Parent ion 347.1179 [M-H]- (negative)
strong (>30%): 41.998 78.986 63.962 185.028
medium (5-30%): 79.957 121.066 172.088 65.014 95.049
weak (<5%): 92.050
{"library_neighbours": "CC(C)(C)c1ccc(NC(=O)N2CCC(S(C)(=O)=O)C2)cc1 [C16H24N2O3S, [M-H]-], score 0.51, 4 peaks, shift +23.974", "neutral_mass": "348.1256", "formula": "C16H20N4O3S", "precursor_ion": "C16H19N4O3S-", "fragments": "172.088 C10H10N3-, 95.049 C4H5N3-, 92.050 C6H6N-, 79.957 O3S-, 78.986 CH3O2S-, 65.014 C3HN2-, 63.962 O2S-, 41.998 CNO-", "smiles": "Cc1cc(NC(=O)NC2(C)CCS(=O)(=O)C2)nn1-c1ccccc1", "instrument": "Orbitrap ID-X", "collision_energy": "NCE 60"}
